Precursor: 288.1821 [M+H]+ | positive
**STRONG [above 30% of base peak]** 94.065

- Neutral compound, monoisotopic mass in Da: 287.1746
- Formula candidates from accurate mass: C15H21N5O (+0.7 ppm), C15H29NS2 (+2.4 ppm), C12H22FN5O2 (-3.2 ppm), C13H26N3O2P (-5.0 ppm), C14H26ClN3O (-5.6 ppm); 9 CHNOPSFCl formulas within 10 ppm
- Formula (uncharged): C15H21N5O
- Assign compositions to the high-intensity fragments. 94.065 C6H8N+
- What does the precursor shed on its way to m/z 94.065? C9H14N4O
- Substructure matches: secondary amine, piperidine
- Name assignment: 3-(3-{[(1-methyl-1H-pyrrol-3-yl)methyl]amino}piperidin-1-yl)-1,2-dihydropyrazin-2-one
- Canonical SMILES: Cn1ccc(CNC2CCCN(c3ncc[nH]c3=O)C2)c1
- Instrument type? Bruker timsTOF Pro 2
- CE: 20 eV
- Collision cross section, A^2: 167.2
